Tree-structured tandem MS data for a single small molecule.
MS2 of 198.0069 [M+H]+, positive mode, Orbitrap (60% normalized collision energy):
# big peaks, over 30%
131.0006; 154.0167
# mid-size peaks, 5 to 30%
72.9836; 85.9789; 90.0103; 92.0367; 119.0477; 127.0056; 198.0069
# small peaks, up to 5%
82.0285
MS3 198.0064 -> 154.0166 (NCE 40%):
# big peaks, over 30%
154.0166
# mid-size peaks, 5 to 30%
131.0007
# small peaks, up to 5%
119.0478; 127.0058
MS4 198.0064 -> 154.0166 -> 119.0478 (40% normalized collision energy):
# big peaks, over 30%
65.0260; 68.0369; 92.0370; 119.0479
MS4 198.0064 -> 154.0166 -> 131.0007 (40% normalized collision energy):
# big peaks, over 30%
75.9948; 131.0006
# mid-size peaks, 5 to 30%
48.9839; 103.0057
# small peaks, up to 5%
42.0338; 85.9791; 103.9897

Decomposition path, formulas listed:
C7H5ClN3O2+ -(CO2)-> C6H5ClN3+ -(Cl)-> C6H5N3+
Q: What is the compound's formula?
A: C7H4ClN3O2
Q: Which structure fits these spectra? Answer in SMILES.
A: n1cc(Cl)cn2c(C(=O)O)cnc12
